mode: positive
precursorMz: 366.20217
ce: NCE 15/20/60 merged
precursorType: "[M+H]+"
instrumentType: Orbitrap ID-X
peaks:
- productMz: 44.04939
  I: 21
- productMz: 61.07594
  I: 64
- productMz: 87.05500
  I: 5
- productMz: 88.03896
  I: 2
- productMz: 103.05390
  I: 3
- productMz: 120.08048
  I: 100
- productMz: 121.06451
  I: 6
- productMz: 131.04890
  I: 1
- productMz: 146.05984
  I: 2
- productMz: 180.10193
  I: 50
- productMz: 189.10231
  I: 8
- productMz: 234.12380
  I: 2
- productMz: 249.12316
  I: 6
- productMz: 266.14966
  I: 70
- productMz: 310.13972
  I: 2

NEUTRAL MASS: 365.1951
PRECURSOR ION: C18H28N3O5+
DIAGNOSTIC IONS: 120.08048 = phenylalanine immonium
FORMULA: C18H27N3O5
SMILES: N(CCNC(=O)OC(C)(C)C)C(=O)NC(Cc1ccccc1)C(=O)OC
